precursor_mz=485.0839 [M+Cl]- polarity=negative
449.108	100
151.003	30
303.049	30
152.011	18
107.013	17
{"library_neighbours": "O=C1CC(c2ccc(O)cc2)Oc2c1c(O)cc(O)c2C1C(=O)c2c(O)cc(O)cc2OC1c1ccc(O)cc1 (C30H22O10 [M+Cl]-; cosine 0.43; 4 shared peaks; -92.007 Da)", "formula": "C21H22O11", "class": "Flavonoids / Flavonoid glycosides", "np_class": "Shikimates and Phenylpropanoids > Flavonoids", "name": "Astilbin", "smiles": "CC1OC(OC2C(=O)c3c(O)cc(O)cc3OC2c2ccc(O)c(O)c2)C(O)C(O)C1O", "instrument": "Orbitrap ID-X, MSn scans merged into one pseudo-MS2", "collision_energy": "NCE 15/20/40/60 merged"}
